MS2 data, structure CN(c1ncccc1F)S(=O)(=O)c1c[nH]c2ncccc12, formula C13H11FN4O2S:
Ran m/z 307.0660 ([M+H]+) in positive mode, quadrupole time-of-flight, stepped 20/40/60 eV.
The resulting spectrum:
mz = [307.0668, 181.0075, 133.0403, 127.0672, 118.0532, 98.0407, 91.0423]
intensity = [59, 25, 24, 56, 100, 10, 18]
assignment = ["C13H12FN4O2S+", "C7H5N2O2S+", "", "C6H8FN2+", "", "C5H5FN+", ""]
